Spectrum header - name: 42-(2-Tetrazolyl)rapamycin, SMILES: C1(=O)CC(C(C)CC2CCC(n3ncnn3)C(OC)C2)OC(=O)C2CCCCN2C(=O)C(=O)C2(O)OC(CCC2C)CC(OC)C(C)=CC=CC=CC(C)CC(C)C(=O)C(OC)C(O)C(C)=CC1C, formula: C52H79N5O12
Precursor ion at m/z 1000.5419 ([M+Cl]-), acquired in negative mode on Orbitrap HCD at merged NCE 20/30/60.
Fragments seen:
No.	mz	Int.	Annotation
1	69.0203	0.696	CHN4-
2	167.0586	0.737
3	168.0668	0.637
4	373.2244	1.000
